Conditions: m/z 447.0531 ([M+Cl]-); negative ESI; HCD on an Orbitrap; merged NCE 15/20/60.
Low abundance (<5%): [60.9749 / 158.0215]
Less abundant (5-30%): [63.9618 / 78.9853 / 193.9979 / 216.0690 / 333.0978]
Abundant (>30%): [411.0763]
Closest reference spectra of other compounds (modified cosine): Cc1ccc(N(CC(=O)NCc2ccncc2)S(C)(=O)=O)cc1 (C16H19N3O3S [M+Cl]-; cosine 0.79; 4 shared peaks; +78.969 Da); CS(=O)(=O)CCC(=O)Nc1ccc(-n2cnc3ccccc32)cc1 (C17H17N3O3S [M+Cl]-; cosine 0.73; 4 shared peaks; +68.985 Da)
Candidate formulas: C16H20ClF3N2O3S (+0.4 ppm), C17H13ClF4N6 (+2.6 ppm), C12H13FN10O4S (+2.7 ppm), C20H17N2O6P (+3.1 ppm); 128 CHNOPSFCl formulas within 5 ppm
What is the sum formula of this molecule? C16H20ClF3N2O3S
Fragmentation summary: 411.0763 C16H19ClF3N2O3S-; 216.0690 C9H14NO3S-; 78.9853 CH3O2S-
Determine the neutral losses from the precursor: ClH (hydrogen chloride) to 411.0763
Structural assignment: C1CCCC(N(CC(=O)Nc2cc(C(F)(F)F)ccc2Cl)S(C)(=O)=O)C1
